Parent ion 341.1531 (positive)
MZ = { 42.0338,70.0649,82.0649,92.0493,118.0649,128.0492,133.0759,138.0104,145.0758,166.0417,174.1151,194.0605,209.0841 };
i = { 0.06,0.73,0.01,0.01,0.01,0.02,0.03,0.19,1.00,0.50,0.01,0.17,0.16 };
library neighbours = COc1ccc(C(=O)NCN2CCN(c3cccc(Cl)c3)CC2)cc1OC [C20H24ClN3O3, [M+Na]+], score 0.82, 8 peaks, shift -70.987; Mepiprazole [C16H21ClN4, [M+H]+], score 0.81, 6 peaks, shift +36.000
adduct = [M+H]+
candidate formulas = C19H21ClN4 (+1.0 ppm), C24H20O2 (-1.5 ppm), C9H19ClF2N10 (+2.2 ppm), C17H20N6S (-3.5 ppm), C18H26Cl2N2 (-4.4 ppm); 33 CHNOPSFCl formulas within 5 ppm
formula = C19H21ClN4
fragments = 166.0417 C9H9ClN+, 145.0758 C9H9N2+, 70.0649 C4H8N+
smiles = Cn1c(CN2CCN(c3cccc(Cl)c3)CC2)nc2ccccc21
instrument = Orbitrap ID-X
collision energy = 60% (normalized)
